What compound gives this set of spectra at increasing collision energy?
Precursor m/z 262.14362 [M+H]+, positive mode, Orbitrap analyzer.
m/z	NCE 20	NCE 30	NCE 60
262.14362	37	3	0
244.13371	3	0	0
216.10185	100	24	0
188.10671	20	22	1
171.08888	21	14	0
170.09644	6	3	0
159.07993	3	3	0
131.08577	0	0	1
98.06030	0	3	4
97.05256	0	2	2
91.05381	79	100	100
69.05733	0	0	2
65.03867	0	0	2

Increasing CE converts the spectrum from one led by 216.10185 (C13H14NO2+) to one led by 91.05381 (C7H7+).
fragments	216.10185 C13H14NO2+, 188.10671 C12H14NO+, 171.08888 C8H13NO3+, 91.05381 C7H7+
formula	C15H19NO3
smiles	CCOC(=O)C1CCN(Cc2ccccc2)CC1=O
